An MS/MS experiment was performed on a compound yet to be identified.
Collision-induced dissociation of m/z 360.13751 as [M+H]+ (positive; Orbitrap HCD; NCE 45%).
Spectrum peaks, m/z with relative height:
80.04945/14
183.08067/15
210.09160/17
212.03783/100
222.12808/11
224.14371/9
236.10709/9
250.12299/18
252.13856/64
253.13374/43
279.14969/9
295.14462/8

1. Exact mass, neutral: 359.1304
2. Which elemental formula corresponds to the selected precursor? C18H22N3O3S+
3. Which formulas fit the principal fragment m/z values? 279.14969 C18H19N2O+, 253.13374 C16H17N2O+, 250.12299 C17H16NO+, 236.10709 C16H14NO+, 212.03783 C9H10NO3S+, 183.08067 C13H11O+, 80.04945 C5H6N+
4. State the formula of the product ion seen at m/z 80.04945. C5H6N+
5. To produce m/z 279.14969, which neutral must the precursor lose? H3NO2S
6. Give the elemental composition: C18H21N3O3S
7. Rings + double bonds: 10
8. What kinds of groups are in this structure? amide; sulfonamide; benzene ring; pyridine; pyrrolidine
9. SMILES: Cc1cc(S(N)(=O)=O)cc(C(=O)N2CCCC2c2ccncc2)c1C
